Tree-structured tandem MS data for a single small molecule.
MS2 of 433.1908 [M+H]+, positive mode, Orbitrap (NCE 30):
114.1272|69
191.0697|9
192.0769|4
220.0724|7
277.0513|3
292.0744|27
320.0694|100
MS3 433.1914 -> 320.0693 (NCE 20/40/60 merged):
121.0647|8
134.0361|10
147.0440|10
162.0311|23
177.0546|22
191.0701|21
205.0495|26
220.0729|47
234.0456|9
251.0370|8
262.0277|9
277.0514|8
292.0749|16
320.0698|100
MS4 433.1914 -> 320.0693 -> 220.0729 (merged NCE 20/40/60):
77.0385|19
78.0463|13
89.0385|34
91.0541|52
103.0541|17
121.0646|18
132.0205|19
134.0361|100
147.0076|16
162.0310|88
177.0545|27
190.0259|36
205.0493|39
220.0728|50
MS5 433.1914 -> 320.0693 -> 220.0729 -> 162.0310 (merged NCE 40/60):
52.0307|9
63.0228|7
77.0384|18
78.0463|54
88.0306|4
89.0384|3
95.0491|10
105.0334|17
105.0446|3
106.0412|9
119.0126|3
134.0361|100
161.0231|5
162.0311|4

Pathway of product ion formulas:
C21H29N4O4S+ -(C7H15N)-> C14H14N3O4S+
{"formula": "C21H28N4O4S", "smiles": "n1cnn2c(O)c(C(c3ccc(OC)c(OC)c3OC)N(C)C3CCCCC3)sc12"}
